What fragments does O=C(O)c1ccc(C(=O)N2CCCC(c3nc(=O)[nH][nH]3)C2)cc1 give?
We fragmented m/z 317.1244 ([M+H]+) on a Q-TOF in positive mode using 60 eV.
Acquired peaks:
121.0285 100 C7H5O2+
149.0236 56 C8H5O3+
65.0387 42 C5H5+
93.0339 21 C6H5O+
103.0181 11 C7H3O+
149.0360 11
75.0226 7 C6H3+
